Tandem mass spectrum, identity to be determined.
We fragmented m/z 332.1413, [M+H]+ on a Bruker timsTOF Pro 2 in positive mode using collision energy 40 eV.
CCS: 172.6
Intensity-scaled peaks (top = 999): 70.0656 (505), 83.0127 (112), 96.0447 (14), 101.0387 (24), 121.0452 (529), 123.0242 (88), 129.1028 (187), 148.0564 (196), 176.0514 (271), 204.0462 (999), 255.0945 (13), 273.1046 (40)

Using [M+H]+, the arithmetic 332.1413 - 1.0073 gives 331.1340 Da for M.
Neutral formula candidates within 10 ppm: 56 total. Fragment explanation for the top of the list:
C10H18FN9OS +0.4 ppm, 100%
C17H18FN3O3 +2.4 ppm, 100%
C10H15F2N9O2 +7.1 ppm, 100%
Fragment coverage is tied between C17H18FN3O3 and C10H15F2N9O2; the assignment is C17H18FN3O3 (+2.4 ppm, RDBE 10).
The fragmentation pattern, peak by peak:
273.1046 C15H14FN2O2+, loss of C2H5NO
204.0462 C11H7FNO2+, loss of C6H12N2O
176.0514 C10H7FNO+, loss of C7H12N2O2
148.0564 C9H7FN+, loss of C8H12N2O3
129.1028 C6H13N2O+, loss of C11H6FNO2
70.0656 C4H8N+, loss of C13H11FN2O3; pyrrolinium (proline/pyrrolidine immonium)
These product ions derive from O=C(NC)C1CCCN1C(=O)Cc1coc(-c2ccc(F)cc2)n1, molecular formula C17H18FN3O3.
